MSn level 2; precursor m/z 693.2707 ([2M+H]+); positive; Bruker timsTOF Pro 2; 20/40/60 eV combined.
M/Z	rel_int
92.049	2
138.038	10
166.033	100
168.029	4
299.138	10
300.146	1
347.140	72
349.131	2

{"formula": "C16H21F3N2OS", "smiles": "CSCc1cccnc1C(=O)N1C(C)CC(CC(F)(F)F)C1C"}
